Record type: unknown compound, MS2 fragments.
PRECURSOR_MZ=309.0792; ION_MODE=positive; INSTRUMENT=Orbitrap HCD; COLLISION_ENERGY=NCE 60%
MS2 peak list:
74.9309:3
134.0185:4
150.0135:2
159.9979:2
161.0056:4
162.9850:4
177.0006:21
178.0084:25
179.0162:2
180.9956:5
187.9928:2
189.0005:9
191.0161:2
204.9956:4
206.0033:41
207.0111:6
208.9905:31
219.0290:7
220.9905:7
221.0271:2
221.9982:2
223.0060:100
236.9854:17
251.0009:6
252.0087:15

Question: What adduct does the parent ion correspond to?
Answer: [M+H]+
Question: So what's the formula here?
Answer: C15H16O5S
Question: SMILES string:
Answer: COc1ccc2cc(C(=O)OC(C)C)sc(=O)c2c1OC
